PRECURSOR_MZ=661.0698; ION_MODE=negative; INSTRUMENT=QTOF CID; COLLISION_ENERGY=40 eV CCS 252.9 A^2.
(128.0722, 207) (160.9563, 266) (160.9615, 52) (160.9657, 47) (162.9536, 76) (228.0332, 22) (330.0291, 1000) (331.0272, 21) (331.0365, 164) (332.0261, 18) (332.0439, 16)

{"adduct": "[2M-H]-", "neutral_mass": "331.0378", "formula": "C14H15Cl2NO4", "fragments": "330.0291 C14H14Cl2NO4-, 160.9563 C6H3Cl2O-, 128.0722 C6H10NO2-", "groups": "carboxylic acid; amide; benzene ring; piperidine; aryl chloride", "smiles": "C1CN(C(=O)COc2cc(Cl)cc(Cl)c2)CCC1C(=O)O"}
